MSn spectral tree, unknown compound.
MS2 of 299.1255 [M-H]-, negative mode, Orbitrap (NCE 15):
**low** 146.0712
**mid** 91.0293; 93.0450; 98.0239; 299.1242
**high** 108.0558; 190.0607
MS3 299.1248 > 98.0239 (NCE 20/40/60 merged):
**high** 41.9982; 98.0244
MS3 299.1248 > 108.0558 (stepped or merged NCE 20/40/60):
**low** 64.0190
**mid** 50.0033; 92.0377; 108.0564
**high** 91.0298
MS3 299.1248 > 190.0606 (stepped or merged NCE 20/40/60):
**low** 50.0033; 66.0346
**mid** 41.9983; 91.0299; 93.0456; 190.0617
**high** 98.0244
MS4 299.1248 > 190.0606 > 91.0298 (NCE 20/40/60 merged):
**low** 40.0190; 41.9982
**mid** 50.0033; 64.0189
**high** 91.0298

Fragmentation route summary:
C14H15N6O2- -(C10H11N5)-> C4H4NO2-
C14H15N6O2- -(C9H9N3O2)-> C5H6N3-
What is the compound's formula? C14H16N6O2
Any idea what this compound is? N'1,N'4-bis(1H-pyrrol-2-ylmethylene)succinohydrazide
Structural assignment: O=C(CCC(=O)NN=Cc1ccc[nH]1)NN=Cc1ccc[nH]1
